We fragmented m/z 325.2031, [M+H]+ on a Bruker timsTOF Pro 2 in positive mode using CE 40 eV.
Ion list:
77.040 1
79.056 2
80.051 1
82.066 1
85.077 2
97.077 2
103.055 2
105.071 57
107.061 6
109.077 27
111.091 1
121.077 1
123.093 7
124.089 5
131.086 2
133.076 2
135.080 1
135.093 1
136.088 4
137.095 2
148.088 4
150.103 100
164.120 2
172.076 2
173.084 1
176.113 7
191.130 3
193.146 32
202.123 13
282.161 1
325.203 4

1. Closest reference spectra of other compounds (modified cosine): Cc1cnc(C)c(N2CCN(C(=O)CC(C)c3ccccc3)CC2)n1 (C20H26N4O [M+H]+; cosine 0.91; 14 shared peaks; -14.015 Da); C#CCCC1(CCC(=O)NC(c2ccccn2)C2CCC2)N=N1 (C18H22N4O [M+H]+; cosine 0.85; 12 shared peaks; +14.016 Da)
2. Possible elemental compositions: C16H33FOS2 (+0.4 ppm), C16H25FN4O2 (-1.0 ppm), C19H24N4O (+2.5 ppm), C18H28O5 (+6.6 ppm), C12H21FN10 (+7.3 ppm); 24 CHNOPSFCl formulas within 10 ppm
3. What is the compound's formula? C19H24N4O
4. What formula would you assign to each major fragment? 202.123 C13H16NO+, 193.146 C10H17N4+, 150.103 C8H12N3+, 148.088 C8H10N3+, 124.089 C6H10N3+, 109.077 C6H9N2+, 107.061 C6H7N2+, 105.071 C8H9+
5. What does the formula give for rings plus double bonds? 10
6. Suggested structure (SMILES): Cc1cnc(C)c(N2CCN(C(=O)Cc3ccccc3C)CC2)n1
